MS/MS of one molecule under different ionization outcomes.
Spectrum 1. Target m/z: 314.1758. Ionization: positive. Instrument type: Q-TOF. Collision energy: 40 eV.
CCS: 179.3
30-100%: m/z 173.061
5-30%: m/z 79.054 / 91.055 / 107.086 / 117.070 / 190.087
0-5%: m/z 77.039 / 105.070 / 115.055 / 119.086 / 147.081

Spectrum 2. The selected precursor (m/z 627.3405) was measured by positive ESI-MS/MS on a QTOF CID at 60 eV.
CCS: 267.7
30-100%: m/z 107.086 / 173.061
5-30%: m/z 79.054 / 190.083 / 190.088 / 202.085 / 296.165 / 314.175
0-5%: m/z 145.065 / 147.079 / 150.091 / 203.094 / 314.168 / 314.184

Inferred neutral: 313.1685 from 314.1758 as [M+H]+, 313.1666 from 627.3405 as [2M+H]+
Formula: C19H23NO3
Fragments: from the [M+H]+ precursor, 190.087 C11H12NO2+; 173.061 C11H9O2+; 107.086 C8H11+; 91.055 C7H7+; 79.054 C6H7+
Smiles: c12cc(C)c(C)cc1cc(C(=O)NCC13CCCC(C1)OC3)o2
